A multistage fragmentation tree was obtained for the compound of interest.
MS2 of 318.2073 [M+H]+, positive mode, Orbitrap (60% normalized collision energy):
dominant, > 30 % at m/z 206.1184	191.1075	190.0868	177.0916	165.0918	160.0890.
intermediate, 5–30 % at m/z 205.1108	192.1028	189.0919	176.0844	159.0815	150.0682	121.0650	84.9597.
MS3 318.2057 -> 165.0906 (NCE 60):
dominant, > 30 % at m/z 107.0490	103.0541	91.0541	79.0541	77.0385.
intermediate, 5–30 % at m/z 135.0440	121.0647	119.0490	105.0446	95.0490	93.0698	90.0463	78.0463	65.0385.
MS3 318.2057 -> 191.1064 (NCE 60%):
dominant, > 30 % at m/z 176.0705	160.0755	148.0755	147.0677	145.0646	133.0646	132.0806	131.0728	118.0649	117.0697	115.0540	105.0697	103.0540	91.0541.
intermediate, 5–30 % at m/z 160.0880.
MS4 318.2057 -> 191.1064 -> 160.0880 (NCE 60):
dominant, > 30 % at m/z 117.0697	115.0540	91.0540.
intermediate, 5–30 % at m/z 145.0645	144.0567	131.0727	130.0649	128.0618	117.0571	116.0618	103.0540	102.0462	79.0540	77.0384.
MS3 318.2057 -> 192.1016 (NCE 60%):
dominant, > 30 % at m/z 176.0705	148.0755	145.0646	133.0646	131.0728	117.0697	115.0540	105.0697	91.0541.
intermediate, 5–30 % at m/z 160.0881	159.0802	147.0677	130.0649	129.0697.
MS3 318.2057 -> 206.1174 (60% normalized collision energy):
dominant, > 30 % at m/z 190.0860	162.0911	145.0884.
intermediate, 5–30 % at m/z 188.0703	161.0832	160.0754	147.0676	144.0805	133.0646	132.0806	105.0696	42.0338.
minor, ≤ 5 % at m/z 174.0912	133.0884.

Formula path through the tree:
C19H28NO3+ -(C9H15NO)-> C10H13O2+
C19H28NO3+ -(C7H13NO)-> C12H15O2+ -(CH3O)-> C11H12O+
C19H28NO3+ -(C8H14O)-> C11H14NO2+
C19H28NO3+ -(C7H12O)-> C12H16NO2+
1. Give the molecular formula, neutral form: C19H27NO3
2. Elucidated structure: COc1cc2c(cc1OC)C1C(CC(C)C)C(=O)CCN1CC2
